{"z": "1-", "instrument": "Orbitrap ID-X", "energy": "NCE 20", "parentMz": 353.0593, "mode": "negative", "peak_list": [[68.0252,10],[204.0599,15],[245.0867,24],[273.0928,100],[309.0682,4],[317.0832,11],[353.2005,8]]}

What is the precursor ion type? [M+Cl]-. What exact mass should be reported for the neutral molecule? 318.0899. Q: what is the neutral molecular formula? C13H14N6O2S. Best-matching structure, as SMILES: CCc1cc2c(NCCn3cc(C(=O)O)nn3)ncnc2s1.
